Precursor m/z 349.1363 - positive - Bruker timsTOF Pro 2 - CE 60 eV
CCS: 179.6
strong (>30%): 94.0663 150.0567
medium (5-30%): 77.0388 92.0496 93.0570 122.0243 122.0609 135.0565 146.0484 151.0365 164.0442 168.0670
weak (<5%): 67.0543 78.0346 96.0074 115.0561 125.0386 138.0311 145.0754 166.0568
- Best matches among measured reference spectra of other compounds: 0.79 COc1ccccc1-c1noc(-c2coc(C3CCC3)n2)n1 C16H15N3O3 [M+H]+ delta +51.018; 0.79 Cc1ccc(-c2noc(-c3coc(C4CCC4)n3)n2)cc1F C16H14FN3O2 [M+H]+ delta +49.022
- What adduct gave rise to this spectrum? [M+H]+
- Molecular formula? C18H18F2N2O3
- Write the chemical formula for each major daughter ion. 164.0442 C10H6F2+; 151.0365 C9H5F2+; 93.0570 C6H7N+; 92.0496 C6H6N+; 77.0388 C6H5+
- Motif-indicating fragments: 77.0388 = phenyl
- Top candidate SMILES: O=C(c1coc(C2CCC2)n1)N1CC(O)CC1c1cc(F)ccc1F
